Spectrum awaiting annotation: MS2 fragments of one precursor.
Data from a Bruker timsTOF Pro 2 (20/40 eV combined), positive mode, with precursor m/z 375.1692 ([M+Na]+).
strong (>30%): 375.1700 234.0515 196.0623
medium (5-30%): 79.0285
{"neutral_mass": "352.1787", "precursor_ion": "C21H24N2NaO3+", "fragments": "234.0515 C13H9NNaO2+, 196.0623 C12H8N2O+", "formula": "C21H24N2O3", "rdbe": "11", "groups": "amide, benzene ring, pyridine", "smiles": "Cc1[nH]c(=O)c(C(=O)NCCC2CC3CCC2O3)cc1-c1ccccc1"}
